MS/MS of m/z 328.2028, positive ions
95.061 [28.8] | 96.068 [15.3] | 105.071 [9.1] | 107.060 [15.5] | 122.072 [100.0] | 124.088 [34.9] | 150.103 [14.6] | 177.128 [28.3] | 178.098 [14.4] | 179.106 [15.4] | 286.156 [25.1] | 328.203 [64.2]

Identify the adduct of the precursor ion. [M+H]+
Formulas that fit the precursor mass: C19H25N3O2 (+2.6 ppm), C13H27F2N3O4 (-4.4 ppm), C14H23F2N7 (-8.5 ppm), C13H30ClN3O4 (+9.3 ppm), C12H30N3O5P (+9.8 ppm); 28 CHNOPSFCl formulas within 10 ppm
Molecular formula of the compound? C19H25N3O2
Which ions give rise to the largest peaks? 286.156 C16H20N3O2+, 177.128 C12H17O+, 150.103 C8H12N3+, 124.088 C6H10N3+, 122.072 C6H8N3+, 107.060 C6H7N2+, 96.068 C5H8N2+, 95.061 C5H7N2+
Canonical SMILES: Cc1ccc(C(C)C)c(OC(C)C(=O)N2CCc3[nH]ncc3C2)c1
Which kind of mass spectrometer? Bruker timsTOF Pro 2
Energy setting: stepped 20/40/60 eV
Collision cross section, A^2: 179.4
